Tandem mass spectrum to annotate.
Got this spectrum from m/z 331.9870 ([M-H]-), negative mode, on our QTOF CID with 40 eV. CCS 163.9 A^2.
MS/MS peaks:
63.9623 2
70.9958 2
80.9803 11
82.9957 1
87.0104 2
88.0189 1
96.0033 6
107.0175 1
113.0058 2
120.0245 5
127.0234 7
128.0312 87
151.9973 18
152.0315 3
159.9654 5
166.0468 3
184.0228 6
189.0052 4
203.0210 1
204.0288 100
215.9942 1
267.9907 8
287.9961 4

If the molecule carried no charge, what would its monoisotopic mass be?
332.9941
Precursor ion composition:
C12H8F2NO4S2-
Fragment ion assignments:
267.9907 C11H7FNO2S2-, 128.0312 C6H4F2N-, 80.9803 C4HS-
Annotate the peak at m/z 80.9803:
C4HS-
Precursor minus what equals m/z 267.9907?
CHFO2
Best-fit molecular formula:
C12H9F2NO4S2
Rings/DBs:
8
Substructure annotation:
carboxylic acid, aniline nitrogen, sulfonamide, benzene ring, thiophene, aryl fluoride
Give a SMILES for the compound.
Cc1cc(S(=O)(=O)Nc2c(F)cccc2F)sc1C(=O)O
